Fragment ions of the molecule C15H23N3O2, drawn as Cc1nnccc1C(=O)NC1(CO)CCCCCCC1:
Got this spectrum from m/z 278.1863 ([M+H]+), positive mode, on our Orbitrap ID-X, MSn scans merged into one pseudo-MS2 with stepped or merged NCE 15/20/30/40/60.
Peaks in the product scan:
278.186:100 [C15H24N3O2+] 121.040:62 [C6H5N2O+] 138.066:33 [C6H8N3O+]
93.045:23 [C5H5N2+] 95.061:9 [C5H7N2+] 66.034:8 [C4H4N+]
